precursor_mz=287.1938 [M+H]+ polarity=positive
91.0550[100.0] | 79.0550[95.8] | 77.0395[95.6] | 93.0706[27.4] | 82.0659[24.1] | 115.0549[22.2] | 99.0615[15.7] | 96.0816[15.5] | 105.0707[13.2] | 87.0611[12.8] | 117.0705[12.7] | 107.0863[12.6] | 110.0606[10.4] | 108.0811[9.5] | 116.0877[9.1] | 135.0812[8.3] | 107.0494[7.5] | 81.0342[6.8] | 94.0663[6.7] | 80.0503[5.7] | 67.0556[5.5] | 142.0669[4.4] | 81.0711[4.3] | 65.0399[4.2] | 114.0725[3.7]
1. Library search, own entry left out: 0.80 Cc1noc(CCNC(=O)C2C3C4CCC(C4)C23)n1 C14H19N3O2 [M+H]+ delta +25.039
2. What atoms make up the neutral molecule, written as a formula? C15H24F2N2O
3. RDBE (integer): 4
4. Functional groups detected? amide, primary amine
5. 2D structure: NC1CCC2(CC1)CC2C(=O)N1CCCC(F)(F)CC1
6. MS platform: Bruker timsTOF Pro 2
7. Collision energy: 60 eV
8. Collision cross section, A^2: 167.0
